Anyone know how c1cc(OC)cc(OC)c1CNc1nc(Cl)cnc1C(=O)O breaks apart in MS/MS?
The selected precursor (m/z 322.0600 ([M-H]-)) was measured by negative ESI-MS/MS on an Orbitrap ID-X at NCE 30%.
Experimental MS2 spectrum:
(112.991 23.8)
(212.047 18.7)
(215.033 6.9)
(227.070 91.1)
(246.044 11.5)
(248.023 100.0)
(262.038 7.9)
(263.047 34.4)
(278.070 17.0)
